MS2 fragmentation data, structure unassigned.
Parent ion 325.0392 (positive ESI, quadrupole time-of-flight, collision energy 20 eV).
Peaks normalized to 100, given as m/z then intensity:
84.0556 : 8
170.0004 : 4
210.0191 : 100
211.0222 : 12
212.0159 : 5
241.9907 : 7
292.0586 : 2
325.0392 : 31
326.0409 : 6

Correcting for [M+H]+, the parent compound comes out at 325.0392 - 1.0073 = 324.0319 Da.
Taking C13H10F2N4S2 from the 110 candidates at 10 ppm (+1.3 ppm error, RDBE 10).
Explained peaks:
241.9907 C10H6F2NS2+, loss of C3H5N3
210.0191 C10H6F2NS+, loss of C3H5N3S
84.0556 C3H6N3+, loss of C10H5F2NS2
Substructures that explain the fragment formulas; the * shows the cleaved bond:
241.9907 *SCc1nc(-c2c(F)cccc2F)cs1
210.0191 *Cc1nc(-c2c(F)cccc2F)cs1
84.0556 *c1nncn1C
Confirmed: Cn1cnnc1SCc1nc(-c2c(F)cccc2F)cs1 (C13H10F2N4S2).
